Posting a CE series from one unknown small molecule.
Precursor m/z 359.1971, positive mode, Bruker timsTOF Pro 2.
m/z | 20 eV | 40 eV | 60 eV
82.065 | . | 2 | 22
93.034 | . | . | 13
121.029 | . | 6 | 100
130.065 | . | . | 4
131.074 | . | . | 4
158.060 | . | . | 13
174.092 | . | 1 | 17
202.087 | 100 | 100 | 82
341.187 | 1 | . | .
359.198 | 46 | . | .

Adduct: [M+H]+
Chemical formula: C20H26N2O4
Tentative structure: O=C(O)CCC1CCCN(C(=O)c2ccc(N3CCCCC3=O)cc2)C1
